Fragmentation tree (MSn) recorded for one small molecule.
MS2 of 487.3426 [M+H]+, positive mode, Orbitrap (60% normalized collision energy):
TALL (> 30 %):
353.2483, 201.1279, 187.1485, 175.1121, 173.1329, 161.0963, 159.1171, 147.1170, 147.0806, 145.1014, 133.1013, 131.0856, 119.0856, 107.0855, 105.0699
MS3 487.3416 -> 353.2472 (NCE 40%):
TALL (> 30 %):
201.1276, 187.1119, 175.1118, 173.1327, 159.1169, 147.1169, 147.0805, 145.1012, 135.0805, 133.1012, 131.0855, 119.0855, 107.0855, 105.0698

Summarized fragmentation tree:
C30H47O5+ -(C6H14O3)-> C24H33O2+
Q: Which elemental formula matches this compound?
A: C30H46O5
Q: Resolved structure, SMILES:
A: CC(CC(O)C(O)C(C)(C)O)C1=C2C=CC3C4(C)CCC(=O)C(C)(C)C4CCC3(C)C2(C)CC1=O
Q: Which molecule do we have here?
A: 11-Anhydro-16-oxoalisol A
